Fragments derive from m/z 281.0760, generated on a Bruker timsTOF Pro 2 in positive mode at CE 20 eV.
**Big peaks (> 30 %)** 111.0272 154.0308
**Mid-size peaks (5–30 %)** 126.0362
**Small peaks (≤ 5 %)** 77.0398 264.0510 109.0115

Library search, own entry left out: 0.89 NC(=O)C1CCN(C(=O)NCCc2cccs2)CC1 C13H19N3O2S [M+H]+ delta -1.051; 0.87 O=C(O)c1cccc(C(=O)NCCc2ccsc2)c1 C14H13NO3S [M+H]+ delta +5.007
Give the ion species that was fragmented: [M+H]+
Which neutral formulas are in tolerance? C8H16F4N2S2 (-1.4 ppm), C13H13FN2O2S (+2.0 ppm), C10H14F2N2O3S (-2.1 ppm), C18H10F2O (-4.5 ppm); 43 CHNOPSFCl formulas within 10 ppm
Predicted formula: C13H13FN2O2S
2D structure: Cc1ccsc1CNC(=O)Cn1cc(F)ccc1=O
